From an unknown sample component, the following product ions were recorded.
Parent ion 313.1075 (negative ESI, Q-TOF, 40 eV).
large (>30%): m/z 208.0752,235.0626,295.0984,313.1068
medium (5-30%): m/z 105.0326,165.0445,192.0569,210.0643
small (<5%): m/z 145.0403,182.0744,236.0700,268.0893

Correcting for [M-H]-, the parent compound comes out at 313.1075 + 1.0073 = 314.1148 Da.
Accurate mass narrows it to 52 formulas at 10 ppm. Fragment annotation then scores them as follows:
C11H18N6O3S -4.2 ppm, 100%
C9H12F2N10O -5.0 ppm, 100%
C19H14N4O -6.3 ppm, 100%
Parsimony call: C19H14N4O (-6.3 ppm, RDBE 15) beats C11H18N6O3S, which covers the fragments equally but needs more heteroatom kinds.
MS2 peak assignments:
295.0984 C19H11N4-, loss of water (H2O)
235.0626 C13H7N4O-, loss of benzene (C6H6)
192.0569 C12H6N3-, loss of C7H7NO
105.0326 C7H5O-, loss of C12H8N4
Structural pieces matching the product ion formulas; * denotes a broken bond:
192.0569 *c1c(-c2ccccc2)nc2ncccn12
105.0326 *C(=O)c1ccccc1
ID: O=C(Nc1c(-c2ccccc2)nc2ncccn12)c1ccccc1  FORMULA: C19H14N4O
